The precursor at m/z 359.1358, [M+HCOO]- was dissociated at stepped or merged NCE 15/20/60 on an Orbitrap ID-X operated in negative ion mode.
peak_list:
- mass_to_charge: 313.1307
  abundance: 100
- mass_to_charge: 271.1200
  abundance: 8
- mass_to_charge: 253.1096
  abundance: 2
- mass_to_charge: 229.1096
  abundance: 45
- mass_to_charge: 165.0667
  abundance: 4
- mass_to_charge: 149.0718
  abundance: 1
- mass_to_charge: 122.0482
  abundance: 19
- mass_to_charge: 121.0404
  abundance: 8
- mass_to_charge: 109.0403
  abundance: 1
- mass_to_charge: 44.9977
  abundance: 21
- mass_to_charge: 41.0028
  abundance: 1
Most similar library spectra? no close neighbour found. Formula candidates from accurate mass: C16H18N4O3 (-0.9 ppm), C11H27ClN4S2 (+3.3 ppm), C16H21ClF2N2 (+4.7 ppm); 22 CHNOPSFCl formulas within 5 ppm. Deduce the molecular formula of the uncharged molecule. C16H18N4O3. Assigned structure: c1(N)cc(Oc2ccc(NC(C)=O)c(N)c2)ccc1NC(C)=O. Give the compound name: N-{4-[4-(acetylamino)-3-aminophenoxy]-2-aminophenyl}acetamide.
